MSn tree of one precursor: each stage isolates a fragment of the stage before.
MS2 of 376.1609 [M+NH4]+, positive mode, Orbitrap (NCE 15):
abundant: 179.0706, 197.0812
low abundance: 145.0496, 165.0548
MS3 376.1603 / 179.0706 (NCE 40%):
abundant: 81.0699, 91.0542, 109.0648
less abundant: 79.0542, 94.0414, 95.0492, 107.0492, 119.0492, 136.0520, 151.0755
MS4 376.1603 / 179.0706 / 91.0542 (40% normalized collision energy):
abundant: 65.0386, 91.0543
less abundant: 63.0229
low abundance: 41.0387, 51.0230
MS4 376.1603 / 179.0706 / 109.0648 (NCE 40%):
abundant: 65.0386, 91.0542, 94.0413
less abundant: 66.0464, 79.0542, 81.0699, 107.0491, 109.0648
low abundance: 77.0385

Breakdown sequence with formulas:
C16H26NO9+, minus C6H15NO6 gives C10H11O3+, minus C3H4O3 gives C7H7+
C16H26NO9+, minus C6H15NO6 gives C10H11O3+, minus C3H2O2 gives C7H9O+
Q: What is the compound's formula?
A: C16H22O9
Q: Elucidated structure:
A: C(Cc1cccc(OC2OC(CO)C(O)C(O)C2O)c1OC)C(=O)O
